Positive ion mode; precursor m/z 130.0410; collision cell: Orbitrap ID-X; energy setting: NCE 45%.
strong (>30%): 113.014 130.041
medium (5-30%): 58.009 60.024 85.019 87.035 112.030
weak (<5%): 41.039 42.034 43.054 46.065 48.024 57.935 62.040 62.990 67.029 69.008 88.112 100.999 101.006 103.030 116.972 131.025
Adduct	[M+H]+
Fragments	113.014 C4H2FN2O+, 112.030 C4H3FN3+, 87.035 C3H4FN2+, 85.019 C3H2FN2+, 67.029 C3H3N2+
Formula	C4H4FN3O
Class	Diazines / Pyrimidines and pyrimidine derivatives
Groups	aniline nitrogen, pyrimidine, aryl fluoride
Smiles	c1nc(=O)[nH]c(N)c1F
Name	5-Fluorocytosine
